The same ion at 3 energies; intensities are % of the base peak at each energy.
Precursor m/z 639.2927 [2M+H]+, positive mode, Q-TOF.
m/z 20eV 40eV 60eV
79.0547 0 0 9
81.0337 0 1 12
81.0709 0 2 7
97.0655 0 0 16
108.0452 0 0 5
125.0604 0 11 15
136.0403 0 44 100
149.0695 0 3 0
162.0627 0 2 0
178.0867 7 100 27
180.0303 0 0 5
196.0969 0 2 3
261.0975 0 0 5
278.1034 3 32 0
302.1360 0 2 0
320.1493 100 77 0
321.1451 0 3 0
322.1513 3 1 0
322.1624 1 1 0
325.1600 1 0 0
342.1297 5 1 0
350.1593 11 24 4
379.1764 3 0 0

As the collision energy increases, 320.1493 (C17H22NO5+) gives way to 136.0403 (C7H6NO2+) as the dominant ion.
Write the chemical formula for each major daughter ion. 320.1493 C17H22NO5+, 278.1034 C14H16NO5+, 178.0867 C10H12NO2+, 136.0403 C7H6NO2+, 125.0604 C7H9O2+, 97.0655 C6H9O+, 81.0337 C5H5O+. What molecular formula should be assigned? C17H21NO5. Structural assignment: CC(C)Oc1ccc(C(=O)O)cc1NC(=O)C1CC2CCC1O2.
